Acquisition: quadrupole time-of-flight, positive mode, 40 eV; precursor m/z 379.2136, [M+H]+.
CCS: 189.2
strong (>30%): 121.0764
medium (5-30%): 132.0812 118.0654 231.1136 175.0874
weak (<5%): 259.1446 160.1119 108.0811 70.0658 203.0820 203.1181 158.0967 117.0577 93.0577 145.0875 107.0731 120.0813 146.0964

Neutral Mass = 378.2056
Precursor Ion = C22H27N4O2+
Fragments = 132.0812 C9H10N+, 121.0764 C7H9N2+, 118.0654 C8H8N+
Diagnostic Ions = 70.0658 = pyrrolinium (proline/pyrrolidine immonium)
Formula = C22H26N4O2
Rdbe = 12
Groups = amide, lactam, aniline nitrogen, benzene ring, pyridine, pyrrolidine
Smiles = CN1C(=O)CC(C(=O)N2CCC(N(C)c3ccccc3)C2)C1c1cccnc1
